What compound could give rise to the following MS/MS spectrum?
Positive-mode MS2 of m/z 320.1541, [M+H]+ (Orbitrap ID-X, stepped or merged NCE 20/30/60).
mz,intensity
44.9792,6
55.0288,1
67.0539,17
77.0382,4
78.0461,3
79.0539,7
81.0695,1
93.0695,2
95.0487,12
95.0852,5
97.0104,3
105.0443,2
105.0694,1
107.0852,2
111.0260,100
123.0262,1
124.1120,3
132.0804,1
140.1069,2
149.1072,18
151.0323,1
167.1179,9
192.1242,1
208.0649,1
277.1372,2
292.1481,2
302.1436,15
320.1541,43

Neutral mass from [M+H]+: 320.1541 - 1.0073 = 319.1468 Da.
The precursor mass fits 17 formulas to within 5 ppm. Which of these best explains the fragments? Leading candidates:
C15H21N5OS +0.4 ppm, 100%
C12H22FN5O2S -3.1 ppm, 99%
C13H26N3O2PS -4.7 ppm, 99%
Rather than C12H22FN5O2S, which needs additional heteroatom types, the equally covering C15H21N5OS is selected (+0.4 ppm, RDBE 8).
Subformula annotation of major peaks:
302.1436 C15H20N5S+, loss of water (H2O)
124.1120 C8H14N+, loss of C7H8N4OS
111.0260 C6H7S+, loss of C9H15N5O
97.0104 C5H5S+, loss of C10H17N5O
95.0852 C7H11+, loss of C8H11N5OS
95.0487 C6H7O+, loss of C9H15N5S
79.0539 C6H7+, loss of C9H15N5OS
77.0382 C6H5+, loss of C9H17N5OS
67.0539 C5H7+, loss of C10H15N5OS
Fragments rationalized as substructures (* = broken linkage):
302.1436 *C1CCC2CN(c3nnnn3CCc3cccs3)CC2C1
124.1120 *C1CCC2CN(*)CC2C1
111.0260 *CCc1cccs1
97.0104 *Cc1cccs1
Record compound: rac-(3aR,5R,7aS)-2-{1-[2-(thiophen-2-yl)ethyl]-1H-1,2,3,4-tetrazol-5-yl}-octahydro-1H-isoindol-5-ol [C15H21N5OS] OC1CCC2CN(c3nnnn3CCc3cccs3)CC2C1
